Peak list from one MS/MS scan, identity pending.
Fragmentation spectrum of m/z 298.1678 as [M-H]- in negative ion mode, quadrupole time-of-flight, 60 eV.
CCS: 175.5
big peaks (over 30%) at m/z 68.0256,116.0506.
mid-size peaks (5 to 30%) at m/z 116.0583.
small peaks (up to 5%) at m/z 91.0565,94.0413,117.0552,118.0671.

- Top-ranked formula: C16H21N5O
- Structure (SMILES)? CC(CNC(=O)C(C)n1cncn1)N1CCc2ccccc21
- Compound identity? N-[2-(2,3-dihydro-1H-indol-1-yl)propyl]-2-(1H-1,2,4-triazol-1-yl)propanamide
